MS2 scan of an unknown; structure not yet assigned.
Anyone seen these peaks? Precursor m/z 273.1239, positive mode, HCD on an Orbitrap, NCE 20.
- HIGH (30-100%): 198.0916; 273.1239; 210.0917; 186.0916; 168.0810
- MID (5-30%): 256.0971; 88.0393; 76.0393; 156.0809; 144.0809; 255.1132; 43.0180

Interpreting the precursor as [M+H]+ gives M = 273.1239 - 1.0073, i.e. 272.1166 Da.
With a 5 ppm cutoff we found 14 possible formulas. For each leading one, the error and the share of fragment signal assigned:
C7H18ClFN6O2 +0.9 ppm, 81%
C8H22ClN4O2P -1.0 ppm, 15%
C15H16N2O3 +2.0 ppm, 100%
C7H20N4O5S +4.3 ppm, 19%
Top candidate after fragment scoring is C15H16N2O3 at +2.0 ppm with RDBE 9.
Working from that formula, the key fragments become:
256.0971 C15H14NO3+, loss of ammonia (H3N)
210.0917 C14H12NO+, loss of CH5NO2
198.0916 C13H12NO+, loss of glycine (C2H5NO2)
186.0916 C12H12NO+, loss of C3H5NO2
168.0810 C12H10N+, loss of C3H7NO3
Final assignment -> L-ANAP, C15H16N2O3, CC(=O)c1ccc2cc(NCC(N)C(=O)O)ccc2c1
